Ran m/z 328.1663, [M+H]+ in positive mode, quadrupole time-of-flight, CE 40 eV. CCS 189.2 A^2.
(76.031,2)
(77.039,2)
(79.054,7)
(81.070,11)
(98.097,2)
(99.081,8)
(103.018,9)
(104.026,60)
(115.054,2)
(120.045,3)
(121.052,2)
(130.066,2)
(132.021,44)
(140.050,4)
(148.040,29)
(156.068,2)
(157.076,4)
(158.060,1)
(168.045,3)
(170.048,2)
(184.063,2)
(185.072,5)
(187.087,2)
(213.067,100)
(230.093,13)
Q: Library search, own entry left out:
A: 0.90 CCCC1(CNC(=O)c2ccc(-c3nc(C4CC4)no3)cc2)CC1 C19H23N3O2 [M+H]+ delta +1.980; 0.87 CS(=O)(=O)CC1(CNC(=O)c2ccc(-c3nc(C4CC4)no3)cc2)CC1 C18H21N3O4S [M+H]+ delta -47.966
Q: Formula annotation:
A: C18H21N3O3
Q: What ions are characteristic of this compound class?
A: 77.039 = phenyl
Q: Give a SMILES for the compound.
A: O=C(NCC1(CCO)CC1)c1ccc(-c2nc(C3CC3)no2)cc1
